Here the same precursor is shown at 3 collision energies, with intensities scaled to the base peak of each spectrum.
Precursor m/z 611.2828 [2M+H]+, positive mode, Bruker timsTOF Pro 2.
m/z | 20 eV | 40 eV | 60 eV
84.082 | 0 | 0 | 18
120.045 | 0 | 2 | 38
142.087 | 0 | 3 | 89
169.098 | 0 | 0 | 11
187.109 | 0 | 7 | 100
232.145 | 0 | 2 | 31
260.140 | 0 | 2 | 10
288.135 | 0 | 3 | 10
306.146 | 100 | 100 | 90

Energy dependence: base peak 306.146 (C15H20N3O4+) at low CE -> 187.109 (C8H15N2O3+) at high CE.
formula: C15H19N3O4
smiles: O=C(O)CN1CCCCC(NC(=O)Cc2cccnc2)C1=O
name: 2-{2-oxo-3-[2-(pyridin-3-yl)acetamido]azepan-1-yl}acetic acid
